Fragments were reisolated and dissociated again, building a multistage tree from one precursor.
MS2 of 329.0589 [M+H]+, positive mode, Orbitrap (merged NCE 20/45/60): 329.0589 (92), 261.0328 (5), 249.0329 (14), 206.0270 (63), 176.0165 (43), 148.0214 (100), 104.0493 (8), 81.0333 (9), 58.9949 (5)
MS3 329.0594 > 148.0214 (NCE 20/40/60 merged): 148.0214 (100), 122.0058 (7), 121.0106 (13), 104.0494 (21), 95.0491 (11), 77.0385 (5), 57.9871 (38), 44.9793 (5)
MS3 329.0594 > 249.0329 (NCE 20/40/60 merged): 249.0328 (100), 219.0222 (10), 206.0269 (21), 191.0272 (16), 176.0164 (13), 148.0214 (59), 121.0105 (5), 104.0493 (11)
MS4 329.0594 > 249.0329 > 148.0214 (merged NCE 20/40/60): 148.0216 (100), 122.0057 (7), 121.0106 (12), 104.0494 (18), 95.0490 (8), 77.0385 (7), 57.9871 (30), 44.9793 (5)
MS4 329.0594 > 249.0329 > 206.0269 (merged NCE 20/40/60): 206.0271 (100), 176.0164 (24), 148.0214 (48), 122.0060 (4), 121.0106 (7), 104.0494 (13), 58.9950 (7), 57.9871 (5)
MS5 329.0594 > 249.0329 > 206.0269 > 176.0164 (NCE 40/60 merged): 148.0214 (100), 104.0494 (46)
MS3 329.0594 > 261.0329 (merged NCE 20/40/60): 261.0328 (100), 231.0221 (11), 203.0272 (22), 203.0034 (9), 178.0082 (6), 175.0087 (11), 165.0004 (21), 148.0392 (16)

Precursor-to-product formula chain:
C16H13N2O4S+ -(C8H7NO4)-> C8H6NS+
C16H13N2O4S+ -(C5H4O)-> C11H9N2O3S+ -(C3H3NO3)-> C8H6NS+
C16H13N2O4S+ -(C5H4O)-> C11H9N2O3S+ -(CHNO)-> C10H8NO2S+ -(CH2O)-> C9H6NOS+
C16H13N2O4S+ -(C4H4O)-> C12H9N2O3S+
{"formula": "C16H12N2O4S", "smiles": "c1(-c2ccc3c(c2)OCO3)ncc(C(=O)NCc2ccoc2)s1"}
